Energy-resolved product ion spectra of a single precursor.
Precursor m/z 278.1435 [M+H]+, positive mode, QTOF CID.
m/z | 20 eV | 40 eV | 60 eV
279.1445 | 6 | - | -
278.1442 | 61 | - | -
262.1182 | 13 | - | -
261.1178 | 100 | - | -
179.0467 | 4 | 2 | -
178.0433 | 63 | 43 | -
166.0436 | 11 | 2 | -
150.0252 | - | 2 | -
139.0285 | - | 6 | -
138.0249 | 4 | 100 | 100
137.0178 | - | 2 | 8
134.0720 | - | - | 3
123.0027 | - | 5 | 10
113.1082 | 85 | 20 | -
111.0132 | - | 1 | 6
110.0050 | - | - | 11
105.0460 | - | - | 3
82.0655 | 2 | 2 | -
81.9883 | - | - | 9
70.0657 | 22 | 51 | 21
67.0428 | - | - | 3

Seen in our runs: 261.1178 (C13H17N4S+) tops the low-energy scan, 138.0249 (C6H6N2S+) tops the high-energy scan.
Formula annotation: C13H19N5S. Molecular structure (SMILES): Cn1cc(-c2csc(CN3CCC(N)CC3)n2)cn1. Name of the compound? 1-{[4-(1-methyl-1H-pyrazol-4-yl)-1,3-thiazol-2-yl]methyl}piperidin-4-amine.
